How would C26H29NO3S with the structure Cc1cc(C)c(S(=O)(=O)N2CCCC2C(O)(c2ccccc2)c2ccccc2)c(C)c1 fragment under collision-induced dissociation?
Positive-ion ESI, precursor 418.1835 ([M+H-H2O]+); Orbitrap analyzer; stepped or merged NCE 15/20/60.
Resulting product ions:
{{79.0538, 3} {91.0537, 30} {93.0694, 2} {103.0537, 4} {104.0615, 3} {117.0694, 9} {119.0851, 100} {131.0854, 2} {137.0961, 30} {183.0476, 24} {206.0959, 4} {234.1279, 15} {235.1356, 6} {418.1841, 32}}
